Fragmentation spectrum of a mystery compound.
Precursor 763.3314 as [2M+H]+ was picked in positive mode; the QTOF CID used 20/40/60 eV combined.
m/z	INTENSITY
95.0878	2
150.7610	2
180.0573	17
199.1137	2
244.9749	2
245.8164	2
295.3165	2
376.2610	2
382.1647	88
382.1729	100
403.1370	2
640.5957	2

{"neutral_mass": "381.1623", "precursor_ion": "C40H47N10O2S2+", "fragments": "180.0573 C8H10N3S+", "formula": "C20H23N5OS", "rdbe": "12", "groups": "amide, primary amine, benzene ring, pyrrolidine, pyrazole, thiazole", "smiles": "Cc1nc(-c2cnn(C)c2)sc1C(=O)N1CC(CN)C(c2ccccc2)C1"}
